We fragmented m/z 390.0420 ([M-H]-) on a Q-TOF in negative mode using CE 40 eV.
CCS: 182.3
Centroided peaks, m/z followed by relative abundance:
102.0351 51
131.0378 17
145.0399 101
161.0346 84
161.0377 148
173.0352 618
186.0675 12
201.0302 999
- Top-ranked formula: C18H15Cl2N3O3
- Identify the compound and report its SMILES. CN(Cc1ccc(Cl)c(Cl)c1)C(=O)Cn1c(=O)[nH]c(=O)c2ccccc21
